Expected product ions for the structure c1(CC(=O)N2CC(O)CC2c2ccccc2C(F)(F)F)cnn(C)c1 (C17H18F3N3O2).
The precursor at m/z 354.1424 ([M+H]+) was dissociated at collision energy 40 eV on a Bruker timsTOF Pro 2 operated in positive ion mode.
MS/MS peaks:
95.0609[100]|123.0561[17]|144.0817[4]|147.0615[9]|154.0662[5]|172.0770[5]|174.0725[19]|192.0829[47]|194.0786[20]|214.0849[11]|354.1429[11]
CCS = 182.3
